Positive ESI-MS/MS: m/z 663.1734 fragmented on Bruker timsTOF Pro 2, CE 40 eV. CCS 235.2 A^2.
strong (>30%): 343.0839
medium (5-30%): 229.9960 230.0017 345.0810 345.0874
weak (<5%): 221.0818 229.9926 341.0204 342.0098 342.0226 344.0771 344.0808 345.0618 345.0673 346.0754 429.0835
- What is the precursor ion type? [2M+Na]+
- what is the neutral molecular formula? C16H17ClN2O3
- What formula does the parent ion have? C32H34Cl2N4NaO6+
- Main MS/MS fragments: 230.0017 C12H5ClNO2+
- Deduced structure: COC1CC(CO)N(C(=O)c2ccc3ccc(Cl)cc3n2)C1
